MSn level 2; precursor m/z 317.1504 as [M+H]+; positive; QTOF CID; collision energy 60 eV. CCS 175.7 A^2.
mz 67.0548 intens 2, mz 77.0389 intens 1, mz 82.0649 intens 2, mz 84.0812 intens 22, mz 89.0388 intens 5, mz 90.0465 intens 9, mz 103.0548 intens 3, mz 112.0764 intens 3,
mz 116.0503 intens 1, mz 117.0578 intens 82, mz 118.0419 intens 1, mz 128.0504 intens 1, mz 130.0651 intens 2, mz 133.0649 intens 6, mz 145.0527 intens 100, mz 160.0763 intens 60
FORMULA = C17H20N2O4
FRAGMENTS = 160.0763 C10H10NO+, 145.0527 C9H7NO+, 117.0578 C8H7N+, 84.0812 C5H10N+
DIAGNOSTIC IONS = 130.0651 = indolylmethyl (quinolinium)
RDBE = 9
GROUPS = carboxylic acid, amide, methoxy, benzene ring, indole, pyrrolidine
NAME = 1-[2-(5-methoxy-1H-indol-3-yl)acetyl]-3-methylpyrrolidine-3-carboxylic acid
SMILES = COc1ccc2[nH]cc(CC(=O)N3CCC(C)(C(=O)O)C3)c2c1
